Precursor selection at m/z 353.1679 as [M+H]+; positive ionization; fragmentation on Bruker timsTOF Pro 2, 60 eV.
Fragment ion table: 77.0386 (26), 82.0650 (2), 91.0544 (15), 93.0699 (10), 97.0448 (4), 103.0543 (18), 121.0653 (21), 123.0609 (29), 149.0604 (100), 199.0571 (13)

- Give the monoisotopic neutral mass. 352.1598
- Assign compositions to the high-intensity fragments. 123.0609 C8H8F+, 121.0653 C8H9O+, 103.0543 C8H7+, 91.0544 C7H7+, 77.0386 C6H5+
- Composition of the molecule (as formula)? C18H22F2N2O3
- Report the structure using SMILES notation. Cc1cc(C(=O)NC2CCC(=O)NC23CCC3)cc(C)c1OC(F)F
- Name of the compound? 4-(difluoromethoxy)-3,5-dimethyl-N-{6-oxo-5-azaspiro[3.5]nonan-9-yl}benzamide
